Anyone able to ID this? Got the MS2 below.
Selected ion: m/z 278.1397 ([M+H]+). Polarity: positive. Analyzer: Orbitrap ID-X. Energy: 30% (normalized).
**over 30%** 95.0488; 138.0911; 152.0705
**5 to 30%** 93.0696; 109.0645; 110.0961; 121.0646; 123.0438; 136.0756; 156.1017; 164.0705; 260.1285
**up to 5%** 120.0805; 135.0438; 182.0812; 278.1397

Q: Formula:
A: C15H19NO4
Q: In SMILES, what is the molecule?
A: Cc1ccc(CC(=O)N2CCC3(CC2)CC3C(=O)O)o1
